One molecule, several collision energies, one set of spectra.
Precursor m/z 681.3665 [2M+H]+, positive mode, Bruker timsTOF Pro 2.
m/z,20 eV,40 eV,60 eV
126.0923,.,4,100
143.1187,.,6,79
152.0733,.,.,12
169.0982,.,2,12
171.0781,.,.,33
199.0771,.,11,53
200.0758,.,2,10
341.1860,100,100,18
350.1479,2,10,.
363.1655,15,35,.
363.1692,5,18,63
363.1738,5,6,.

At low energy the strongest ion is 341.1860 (C20H25N2O3+), but at high energy 126.0923 (C7H12NO+) outgrows it.
{"formula": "C20H24N2O3", "smiles": "NC(=O)CC1CCN(C(=O)Cc2coc3cc4c(cc23)CCC4)CC1"}
